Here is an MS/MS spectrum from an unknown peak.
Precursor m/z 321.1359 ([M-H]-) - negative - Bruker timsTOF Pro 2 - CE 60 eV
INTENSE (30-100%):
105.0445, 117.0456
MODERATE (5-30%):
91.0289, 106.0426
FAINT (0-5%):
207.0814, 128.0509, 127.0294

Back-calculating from [M-H]-, 321.1359 + 1.0073 yields a neutral mass of 322.1432 Da.
Elemental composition C18H18N4O2 (+0.6 ppm, RDBE 12), picked from 38 formulas within 10 ppm.
Going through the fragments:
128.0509 C9H6N-, loss of C9H11N3O2
117.0456 C7H5N2-, loss of C11H12N2O2
106.0426 C5H4N3-, loss of C13H13NO2
105.0445 C6H5N2-, loss of C12H12N2O2
91.0289 C5H3N2-, loss of C13H14N2O2
Observed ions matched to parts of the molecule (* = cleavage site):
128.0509 *c1ccc2ncccc2c1
91.0289 *CC(*)c1ncc[nH]1
Result: 6-[(4R)-2-(1H-imidazol-2-yl)-4-methoxypyrrolidine-1-carbonyl]quinoline | C18H18N4O2 | COC1CC(c2ncc[nH]2)N(C(=O)c2ccc3ncccc3c2)C1
